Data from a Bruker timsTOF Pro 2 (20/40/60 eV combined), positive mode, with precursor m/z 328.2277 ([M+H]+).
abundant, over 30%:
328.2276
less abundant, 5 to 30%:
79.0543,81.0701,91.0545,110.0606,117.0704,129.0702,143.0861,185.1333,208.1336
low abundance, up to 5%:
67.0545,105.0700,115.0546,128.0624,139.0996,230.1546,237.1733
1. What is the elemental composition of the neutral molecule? C21H29NO2
2. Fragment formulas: 208.1336 C12H18NO2+, 185.1333 C14H17+, 129.0702 C10H9+, 117.0704 C9H9+, 110.0606 C6H8NO+, 91.0545 C7H7+, 81.0701 C6H9+, 79.0543 C6H7+
3. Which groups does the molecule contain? amide, alcohol, benzene ring
4. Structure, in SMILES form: O=C(NC1CCC(O)CC1)C1(Cc2ccccc2)CC2CCC1C2
